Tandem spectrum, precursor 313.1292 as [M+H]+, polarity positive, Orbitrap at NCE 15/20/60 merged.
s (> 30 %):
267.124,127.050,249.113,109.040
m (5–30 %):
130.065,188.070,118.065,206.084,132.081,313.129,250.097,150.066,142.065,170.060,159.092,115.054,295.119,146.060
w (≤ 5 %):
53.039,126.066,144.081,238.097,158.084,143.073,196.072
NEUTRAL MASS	312.1222
FRAGMENTS	267.124 C15H15N4O+; 249.113 C15H13N4+; 188.070 C11H10NO2+; 130.065 C9H8N+; 109.040 C5H5N2O+
DIAGNOSTIC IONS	159.092 = tryptophan immonium; 130.065 = indolylmethyl (quinolinium)
FORMULA	C16H16N4O3
SMILES	Cc1cc(C(=O)NC(Cc2c[nH]c3ccccc23)C(=O)O)n[nH]1
